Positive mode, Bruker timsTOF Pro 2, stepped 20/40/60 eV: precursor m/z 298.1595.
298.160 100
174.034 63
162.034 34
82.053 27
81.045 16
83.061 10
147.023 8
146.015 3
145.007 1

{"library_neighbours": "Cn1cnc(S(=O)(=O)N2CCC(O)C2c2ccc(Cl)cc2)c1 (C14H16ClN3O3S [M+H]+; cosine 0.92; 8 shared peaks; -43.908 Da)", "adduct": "[M+H]+", "formula": "C14H23N3O2S", "precursor_ion": "C14H24N3O2S+", "fragments": "83.061 C4H7N2+; 82.053 C4H6N2+; 81.045 C4H5N2+", "smiles": "CC(C)C1N(S(=O)(=O)c2cn(C)cn2)CC12CCCC2", "name": "2-[(1-methyl-1H-imidazol-4-yl)sulfonyl]-1-(propan-2-yl)-2-azaspiro[3.4]octane"}
